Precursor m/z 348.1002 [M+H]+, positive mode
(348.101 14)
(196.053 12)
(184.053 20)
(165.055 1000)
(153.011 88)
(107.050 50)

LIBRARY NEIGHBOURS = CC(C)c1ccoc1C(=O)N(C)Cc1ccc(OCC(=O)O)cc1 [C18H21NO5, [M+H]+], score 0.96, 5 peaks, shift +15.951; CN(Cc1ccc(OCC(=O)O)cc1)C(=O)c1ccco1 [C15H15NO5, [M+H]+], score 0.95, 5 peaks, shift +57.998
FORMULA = C18H18ClNO4
FRAGMENTS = 165.055 C9H9O3+, 153.011 C8H6ClO+, 107.050 C7H7O+
DIAGNOSTIC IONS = 107.050 = hydroxybenzyl
GROUPS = carboxylic acid; amide; benzene ring; aryl chloride
SMILES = OC(=O)COc1ccc(CN(C)C(=O)c2ccc(C)c(Cl)c2)cc1
INSTRUMENT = Bruker timsTOF Pro 2
COLLISION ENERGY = 20 eV
CCS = 186.2
